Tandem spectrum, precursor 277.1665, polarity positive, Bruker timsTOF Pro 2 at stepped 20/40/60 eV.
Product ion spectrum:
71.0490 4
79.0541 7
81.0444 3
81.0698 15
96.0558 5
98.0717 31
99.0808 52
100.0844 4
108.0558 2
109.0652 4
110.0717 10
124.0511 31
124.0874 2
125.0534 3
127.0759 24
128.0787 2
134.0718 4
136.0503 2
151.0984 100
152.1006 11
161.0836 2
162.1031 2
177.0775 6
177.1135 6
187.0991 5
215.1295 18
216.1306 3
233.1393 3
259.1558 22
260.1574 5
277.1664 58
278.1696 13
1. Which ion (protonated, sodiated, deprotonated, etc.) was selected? [M+H]+
2. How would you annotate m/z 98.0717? C4H8N3+
3. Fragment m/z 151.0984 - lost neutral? C7H10O2
4. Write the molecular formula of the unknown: C14H20N4O2
5. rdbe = 7
6. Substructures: amide, nitrile, pyrazole
7. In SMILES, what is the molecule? Cc1cc(NC(=O)C2CCCOC2C)nn1CCC#N
